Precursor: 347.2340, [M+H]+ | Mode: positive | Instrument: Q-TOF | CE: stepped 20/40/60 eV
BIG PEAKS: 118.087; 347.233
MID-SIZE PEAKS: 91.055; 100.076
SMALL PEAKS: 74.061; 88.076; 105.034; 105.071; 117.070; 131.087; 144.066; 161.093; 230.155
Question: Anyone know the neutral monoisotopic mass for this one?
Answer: 346.2256
Question: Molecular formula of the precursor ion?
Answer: C20H31N2O3+
Question: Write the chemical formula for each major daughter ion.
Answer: 144.066 C6H10NO3+, 118.087 C5H12NO2+, 105.071 C8H9+, 100.076 C5H10NO+, 91.055 C7H7+
Question: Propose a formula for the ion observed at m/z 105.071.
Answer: C8H9+
Question: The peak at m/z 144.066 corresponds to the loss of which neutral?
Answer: C14H21N
Question: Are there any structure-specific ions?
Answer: 100.076 = methylene-morpholinium
Question: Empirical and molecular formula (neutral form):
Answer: C20H30N2O3
Question: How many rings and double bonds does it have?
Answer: 7
Question: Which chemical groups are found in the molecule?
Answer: alcohol; urea; benzene ring; morpholine
Question: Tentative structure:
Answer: O=C(NCC1(c2ccccc2)CCCCCC1)N1CCOC(CO)C1
